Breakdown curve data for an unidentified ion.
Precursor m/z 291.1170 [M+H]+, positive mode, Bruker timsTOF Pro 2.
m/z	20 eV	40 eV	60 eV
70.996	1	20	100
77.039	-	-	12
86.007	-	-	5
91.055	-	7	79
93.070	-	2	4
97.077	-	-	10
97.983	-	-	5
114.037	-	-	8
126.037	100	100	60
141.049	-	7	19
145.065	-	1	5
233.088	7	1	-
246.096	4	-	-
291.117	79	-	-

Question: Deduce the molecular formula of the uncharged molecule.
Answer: C15H18N2O2S
Question: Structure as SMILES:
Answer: C(Oc1ccc(C)cc1)C(=O)NCc1csc(CC)n1
